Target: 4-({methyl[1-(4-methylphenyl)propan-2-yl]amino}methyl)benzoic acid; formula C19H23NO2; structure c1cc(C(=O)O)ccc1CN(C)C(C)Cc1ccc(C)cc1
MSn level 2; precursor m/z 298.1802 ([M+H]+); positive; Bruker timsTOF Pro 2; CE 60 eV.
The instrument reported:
77.039, 22
79.055, 21
91.055, 2
103.055, 15
105.070, 100
107.050, 11
135.045, 3
